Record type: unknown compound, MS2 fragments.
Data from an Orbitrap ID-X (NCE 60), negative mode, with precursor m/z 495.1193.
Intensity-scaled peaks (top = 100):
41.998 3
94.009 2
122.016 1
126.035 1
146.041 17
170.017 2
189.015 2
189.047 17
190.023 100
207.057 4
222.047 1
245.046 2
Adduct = [M-H]-
Neutral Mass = 496.1271
Precursor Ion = C24H15F4N6O2-
Formula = C24H16F4N6O2
Rdbe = 18
Groups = amide; nitrile; benzene ring; pyridine; pyrazole; trifluoromethyl; aryl fluoride
Smiles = Cc1c(NC(=O)c2cc(C(N)=O)nc3cc(F)ccc23)c(C(F)(F)F)nn1Cc1ccc(C#N)cc1
